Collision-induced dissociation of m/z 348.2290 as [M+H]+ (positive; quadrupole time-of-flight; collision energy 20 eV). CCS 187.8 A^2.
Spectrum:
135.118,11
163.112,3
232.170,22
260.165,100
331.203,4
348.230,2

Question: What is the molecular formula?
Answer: C19H29N3O3
Question: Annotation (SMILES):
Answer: CC(NC(=O)C1CCCN1C(=O)C12CC3CC(CC(C3)C1)C2)C(N)=O
Question: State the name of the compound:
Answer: 2-{[1-(adamantane-1-carbonyl)pyrrolidin-2-yl]formamido}propanamide
